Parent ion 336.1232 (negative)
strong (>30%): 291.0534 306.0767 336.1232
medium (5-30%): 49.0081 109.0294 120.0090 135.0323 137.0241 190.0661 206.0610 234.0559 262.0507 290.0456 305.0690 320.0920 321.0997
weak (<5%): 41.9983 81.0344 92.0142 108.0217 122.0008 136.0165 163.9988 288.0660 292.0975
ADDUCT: [M-H]-
FORMULA: C20H19NO4
FRAGMENTS: 321.0997 C19H15NO4-, 320.0920 C19H14NO4-, 306.0767 C18H12NO4-, 305.0690 C18H11NO4-, 292.0975 C18H14NO3-
DIAGNOSTIC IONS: 41.9983 = cyanate
SMILES: COc1cc(C(=O)Nc2ccc3ccccc3c2)cc(OC)c1OC
INSTRUMENT: Orbitrap ID-X, MSn scans merged into one pseudo-MS2
COLLISION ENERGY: merged NCE 20/40/45/60
